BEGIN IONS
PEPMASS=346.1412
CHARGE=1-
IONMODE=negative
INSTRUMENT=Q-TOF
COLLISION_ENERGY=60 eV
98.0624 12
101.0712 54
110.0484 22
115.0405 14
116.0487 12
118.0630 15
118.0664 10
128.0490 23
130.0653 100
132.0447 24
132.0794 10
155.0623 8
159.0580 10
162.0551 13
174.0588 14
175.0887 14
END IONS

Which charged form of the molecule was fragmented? [M-H]-. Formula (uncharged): C17H21N3O5. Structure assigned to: 3-(2-acetamido-2-methylpropanamido)-2-oxo-2,3,4,5-tetrahydro-1H-1-benzazepine-7-carboxylic acid. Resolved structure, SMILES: CC(=O)NC(C)(C)C(=O)NC1CCc2cc(C(=O)O)ccc2NC1=O.
